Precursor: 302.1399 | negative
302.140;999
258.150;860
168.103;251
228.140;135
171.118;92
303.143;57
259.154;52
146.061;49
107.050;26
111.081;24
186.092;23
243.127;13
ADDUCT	[M-H]-
FORMULA	C17H21NO4
GROUPS	carboxylic acid, amide, benzene ring
SMILES	C=C(C)C1OCCC1C(=O)N(C)Cc1ccc(C(=O)O)cc1
INSTRUMENT	Bruker timsTOF Pro 2
COLLISION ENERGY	20 eV
CCS	183.9
